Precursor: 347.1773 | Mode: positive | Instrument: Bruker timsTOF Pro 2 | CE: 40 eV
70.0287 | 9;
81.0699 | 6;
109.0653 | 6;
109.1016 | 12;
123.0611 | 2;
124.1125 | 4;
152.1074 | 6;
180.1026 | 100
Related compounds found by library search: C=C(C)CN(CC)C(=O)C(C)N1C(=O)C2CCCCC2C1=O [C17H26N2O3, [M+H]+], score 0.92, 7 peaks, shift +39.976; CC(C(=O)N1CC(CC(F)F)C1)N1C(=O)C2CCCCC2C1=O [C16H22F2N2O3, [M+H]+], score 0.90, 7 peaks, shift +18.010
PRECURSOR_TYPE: [M+H]+
Monoisotopic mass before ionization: 346.1693
Best-fit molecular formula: C19H23FN2O3
Annotate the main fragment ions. 152.1074 C9H14NO+, 124.1125 C8H14N+, 109.0653 C7H9O+, 81.0699 C6H9+, 70.0287 C3H4NO+
Can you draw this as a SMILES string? CC(C(=O)NCCc1cccc(F)c1)N1C(=O)C2CCCCC2C1=O
Name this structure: (2S)-2-(1,3-dioxo-octahydro-1H-isoindol-2-yl)-N-[2-(3-fluorophenyl)ethyl]propanamide
